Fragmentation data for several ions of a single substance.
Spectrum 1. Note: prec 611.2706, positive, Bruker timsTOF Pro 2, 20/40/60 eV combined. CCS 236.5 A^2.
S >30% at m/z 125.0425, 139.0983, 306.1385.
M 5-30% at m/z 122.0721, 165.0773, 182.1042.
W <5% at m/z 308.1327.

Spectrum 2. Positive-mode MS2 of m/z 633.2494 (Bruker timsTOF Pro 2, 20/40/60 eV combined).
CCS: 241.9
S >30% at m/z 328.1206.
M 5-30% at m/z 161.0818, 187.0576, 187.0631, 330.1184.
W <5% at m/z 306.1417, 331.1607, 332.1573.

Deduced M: 305.1317 from 611.2706 as [2M+H]+; 305.1301 from 633.2494 as [2M+Na]+.
Formula	C14H19N5OS
Fragments	from the [2M+Na]+ precursor, 328.1206 C14H19N5NaOS+
Smiles	CCc1ccc(CNC(=O)NCc2nnc3n2CCC3)s1
